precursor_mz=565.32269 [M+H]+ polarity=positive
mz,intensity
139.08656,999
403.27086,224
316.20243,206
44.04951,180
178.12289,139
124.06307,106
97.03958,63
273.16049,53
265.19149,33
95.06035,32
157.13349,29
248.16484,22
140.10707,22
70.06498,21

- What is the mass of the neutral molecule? 564.3159
- Based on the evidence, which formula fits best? C28H44N4O8
- Main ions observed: 403.27086 C22H35N4O3+, 316.20243 C18H26N3O2+, 139.08656 C7H11N2O+
- Assigned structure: Cc1cc(OCCCNCC(C)(C)C(N)=O)ccc1Cc1c(OC2OC(CO)C(O)C(O)C2O)n[nH]c1C(C)C
- Identified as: Mizagliflozin
- Instrument: Orbitrap ID-X, MSn scans merged into one pseudo-MS2
- Which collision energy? stepped or merged NCE 20/30/40/60
